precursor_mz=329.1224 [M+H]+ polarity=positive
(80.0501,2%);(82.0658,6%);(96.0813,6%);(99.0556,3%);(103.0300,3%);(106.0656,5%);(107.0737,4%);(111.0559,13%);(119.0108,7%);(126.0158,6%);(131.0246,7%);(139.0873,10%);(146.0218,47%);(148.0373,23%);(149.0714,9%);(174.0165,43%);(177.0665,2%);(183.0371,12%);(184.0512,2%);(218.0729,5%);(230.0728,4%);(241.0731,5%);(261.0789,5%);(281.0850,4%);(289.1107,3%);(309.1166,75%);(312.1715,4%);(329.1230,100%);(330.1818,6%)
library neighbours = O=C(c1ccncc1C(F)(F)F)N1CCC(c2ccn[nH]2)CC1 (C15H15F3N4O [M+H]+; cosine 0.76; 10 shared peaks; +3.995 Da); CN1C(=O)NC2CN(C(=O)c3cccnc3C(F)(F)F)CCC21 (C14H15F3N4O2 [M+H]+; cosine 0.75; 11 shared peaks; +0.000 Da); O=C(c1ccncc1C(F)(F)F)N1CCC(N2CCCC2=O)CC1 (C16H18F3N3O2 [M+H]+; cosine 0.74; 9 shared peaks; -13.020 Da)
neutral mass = 328.1147
candidate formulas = C14H15F3N4O2 (+1.3 ppm), C12H12N10O2 (+2.0 ppm), C11H24N2O5S2 (+7.5 ppm), C11H19F3N4O2S (-9.0 ppm); 61 CHNOPSFCl formulas within 10 ppm
formula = C14H15F3N4O2
fragments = 309.1166 C14H15F2N4O2+, 174.0165 C7H3F3NO+, 149.0714 C8H9N2O+, 148.0373 C6H5F3N+, 146.0218 C6H3F3N+
name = (3aR,7aS)-1-methyl-5-[3-(trifluoromethyl)pyridine-4-carbonyl]-octahydro-1H-imidazo[4,5-c]pyridin-2-one
smiles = n1ccc(C(=O)N2CCC3C(C2)NC(=O)N3C)c(C(F)(F)F)c1
instrument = Bruker timsTOF Pro 2
collision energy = stepped 20/40/60 eV
ccs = 169.7
